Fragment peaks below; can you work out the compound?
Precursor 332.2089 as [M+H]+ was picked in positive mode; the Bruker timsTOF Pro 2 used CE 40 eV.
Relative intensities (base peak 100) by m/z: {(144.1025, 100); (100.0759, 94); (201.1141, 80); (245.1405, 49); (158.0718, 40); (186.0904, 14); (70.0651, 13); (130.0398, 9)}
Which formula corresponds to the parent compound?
C17H25N5O2
What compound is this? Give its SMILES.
N#Cc1ccc(N2CCN(CC(O)CN3CCOCC3)CC2)cn1
What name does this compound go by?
5-{4-[2-hydroxy-3-(morpholin-4-yl)propyl]piperazin-1-yl}pyridine-2-carbonitrile
